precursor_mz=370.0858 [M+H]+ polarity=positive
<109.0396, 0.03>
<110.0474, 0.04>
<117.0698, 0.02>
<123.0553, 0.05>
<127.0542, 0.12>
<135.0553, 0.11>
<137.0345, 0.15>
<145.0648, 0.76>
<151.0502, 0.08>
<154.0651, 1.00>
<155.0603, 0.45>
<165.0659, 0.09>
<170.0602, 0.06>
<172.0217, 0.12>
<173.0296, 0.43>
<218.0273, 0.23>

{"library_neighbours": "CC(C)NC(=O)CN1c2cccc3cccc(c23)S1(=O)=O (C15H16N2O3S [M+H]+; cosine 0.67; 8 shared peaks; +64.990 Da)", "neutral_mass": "369.0783", "candidate_formulas": "C18H15N3O4S (+0.5 ppm), C13H13ClF5N5 (+1.5 ppm), C12H16N7O3PS (+3.3 ppm), C11H19ClF3NO7 (-4.6 ppm), C14H14F2N5O3P (-4.6 ppm); 67 CHNOPSFCl formulas within 5 ppm", "formula": "C18H15N3O4S", "fragments": "218.0273 C11H8NO2S+, 173.0296 C10H7NS+, 154.0651 C11H8N+", "smiles": "COc1ncccc1NC(=O)CN1c2cccc3cccc(c23)S1(=O)=O", "instrument": "Orbitrap ID-X", "collision_energy": "60% (normalized)"}
